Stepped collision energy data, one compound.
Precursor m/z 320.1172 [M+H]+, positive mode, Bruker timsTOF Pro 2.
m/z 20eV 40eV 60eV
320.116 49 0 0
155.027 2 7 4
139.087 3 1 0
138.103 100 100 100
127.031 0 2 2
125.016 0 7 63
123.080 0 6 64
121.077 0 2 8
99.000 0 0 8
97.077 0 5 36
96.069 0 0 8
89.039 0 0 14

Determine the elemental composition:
C16H18ClN3O2
SMILES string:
CCc1cc(NC(=O)Cc2c(Cl)cccc2OC)nc(C)n1
